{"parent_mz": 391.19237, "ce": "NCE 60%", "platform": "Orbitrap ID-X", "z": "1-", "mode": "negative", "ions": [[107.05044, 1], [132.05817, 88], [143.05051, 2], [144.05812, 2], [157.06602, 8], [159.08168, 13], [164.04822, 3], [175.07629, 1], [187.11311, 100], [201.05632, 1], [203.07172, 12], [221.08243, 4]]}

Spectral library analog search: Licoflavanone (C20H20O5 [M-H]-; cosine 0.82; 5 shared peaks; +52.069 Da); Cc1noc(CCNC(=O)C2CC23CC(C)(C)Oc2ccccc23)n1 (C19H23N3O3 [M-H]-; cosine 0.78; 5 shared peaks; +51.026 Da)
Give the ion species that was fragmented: [M-H]-
Assigned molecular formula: C25H28O4
Key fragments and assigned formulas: 203.07172 C12H11O3-, 187.11311 C13H15O-, 159.08168 C11H11O-, 157.06602 C11H9O-, 132.05817 C9H8O-
Compound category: Phenylpropanoids and polyketides > Flavonoids
NP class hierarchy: Shikimates and Phenylpropanoids / Flavonoids
Identify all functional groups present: ketone; phenol; benzene ring; prenyl
Connectivity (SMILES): c1(O)ccc(C2CC(=O)c3ccc(O)c(CC=C(C)C)c3O2)cc1CC=C(C)C
Assigned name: Glabrol
Most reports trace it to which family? Fabaceae
